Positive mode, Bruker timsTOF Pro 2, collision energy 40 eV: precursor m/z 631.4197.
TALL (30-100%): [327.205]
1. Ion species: [2M+Na]+
2. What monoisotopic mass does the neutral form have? 304.2151
3. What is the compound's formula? C18H28N2O2
